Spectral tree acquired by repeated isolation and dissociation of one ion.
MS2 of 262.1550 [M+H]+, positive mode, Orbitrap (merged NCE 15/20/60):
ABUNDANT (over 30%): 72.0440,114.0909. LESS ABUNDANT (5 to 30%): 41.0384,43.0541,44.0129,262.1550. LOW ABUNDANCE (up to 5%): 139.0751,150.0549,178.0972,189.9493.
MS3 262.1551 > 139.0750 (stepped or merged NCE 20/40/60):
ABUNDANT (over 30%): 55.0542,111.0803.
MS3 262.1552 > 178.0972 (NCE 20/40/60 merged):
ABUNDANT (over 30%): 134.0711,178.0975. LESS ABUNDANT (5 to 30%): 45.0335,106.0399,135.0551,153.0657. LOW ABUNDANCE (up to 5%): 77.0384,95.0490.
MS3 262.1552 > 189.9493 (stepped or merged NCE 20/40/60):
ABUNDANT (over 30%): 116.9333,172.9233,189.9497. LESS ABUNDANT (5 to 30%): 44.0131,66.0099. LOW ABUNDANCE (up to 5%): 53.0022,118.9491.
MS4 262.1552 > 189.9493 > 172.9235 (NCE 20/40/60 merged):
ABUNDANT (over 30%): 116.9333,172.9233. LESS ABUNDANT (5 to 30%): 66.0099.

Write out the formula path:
C14H20N3O2+ -(C5H8O)-> C9H12N3O+
1. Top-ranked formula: C14H19N3O2
2. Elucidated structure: CCN(C(=O)NCc1noc2ccccc12)C(C)C
